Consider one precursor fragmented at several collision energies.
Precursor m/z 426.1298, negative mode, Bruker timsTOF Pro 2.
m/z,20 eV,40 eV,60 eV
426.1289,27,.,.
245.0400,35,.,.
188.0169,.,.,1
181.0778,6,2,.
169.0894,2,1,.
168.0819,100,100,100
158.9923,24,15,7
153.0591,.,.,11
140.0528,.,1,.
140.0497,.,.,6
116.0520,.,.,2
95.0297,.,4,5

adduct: [M-H]-
fragments: 245.0400 C9H10FN2O3S-, 168.0819 C12H10N-, 158.9923 C6H4FO2S-
formula: C22H22FN3O3S
smiles: CN(CC(=O)N1CC=C(c2c[nH]c3ccccc23)CC1)S(=O)(=O)c1ccc(F)cc1
